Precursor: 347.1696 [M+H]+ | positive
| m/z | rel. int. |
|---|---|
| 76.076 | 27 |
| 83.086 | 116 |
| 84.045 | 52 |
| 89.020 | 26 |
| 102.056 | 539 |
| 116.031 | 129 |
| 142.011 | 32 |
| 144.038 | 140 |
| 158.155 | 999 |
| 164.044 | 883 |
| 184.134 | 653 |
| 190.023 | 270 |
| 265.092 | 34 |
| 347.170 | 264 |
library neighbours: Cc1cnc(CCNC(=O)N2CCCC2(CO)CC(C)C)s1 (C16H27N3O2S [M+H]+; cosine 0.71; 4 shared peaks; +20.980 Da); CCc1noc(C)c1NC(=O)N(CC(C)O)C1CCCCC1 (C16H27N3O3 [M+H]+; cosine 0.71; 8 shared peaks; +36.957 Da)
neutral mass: 346.1617
candidate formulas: C16H25F2N2O2P (+0.4 ppm), C15H21F3N4O2 (+1.9 ppm), C10H28ClN6O3P (-7.5 ppm); 59 CHNOPSFCl formulas within 10 ppm
formula: C15H21F3N4O2
smiles: CC(O)CN(C(=O)Nc1ccc(C(F)(F)F)nn1)C1CCCCC1
instrument: Bruker timsTOF Pro 2
collision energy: 20/40/60 eV combined
ccs: 180.9
